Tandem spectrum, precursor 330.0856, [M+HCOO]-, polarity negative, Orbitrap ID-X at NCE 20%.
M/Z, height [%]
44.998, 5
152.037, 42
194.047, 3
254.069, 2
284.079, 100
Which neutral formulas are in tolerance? C10H12FN5O4 (+0.2 ppm), C7H13F2N5O5 (-3.8 ppm), C11H8FN9 (-4.5 ppm); 14 CHNOPSFCl formulas within 5 ppm
Formula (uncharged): C10H12FN5O4
Annotate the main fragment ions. 284.079 C10H11FN5O4-
RDBE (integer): 7
Elucidated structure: Nc1nc(F)nc2c1ncn2C1OC(CO)C(O)C1O
What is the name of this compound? Fludarabine
